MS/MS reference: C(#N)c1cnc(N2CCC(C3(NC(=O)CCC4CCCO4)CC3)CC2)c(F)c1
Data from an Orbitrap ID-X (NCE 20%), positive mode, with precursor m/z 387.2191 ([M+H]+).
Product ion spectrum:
strong (>30%): 127.075
medium (5-30%): 261.151
weak (<5%): 85.028 387.219 244.125
